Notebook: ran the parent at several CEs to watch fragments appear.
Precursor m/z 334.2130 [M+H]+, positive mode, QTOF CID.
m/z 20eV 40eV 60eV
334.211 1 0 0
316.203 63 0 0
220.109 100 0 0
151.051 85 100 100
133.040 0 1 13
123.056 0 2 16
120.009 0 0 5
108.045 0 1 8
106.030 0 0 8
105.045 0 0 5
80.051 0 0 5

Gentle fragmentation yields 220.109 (C11H14N3O2+) as the main ion, while stronger fragmentation makes 151.051 (C7H7N2O2+) the main ion.
Provide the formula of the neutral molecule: C18H27N3O3
Elucidated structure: Cn1cc(C(N)=O)cc1C(=O)N1CCCC1C1CCCCC1(C)O
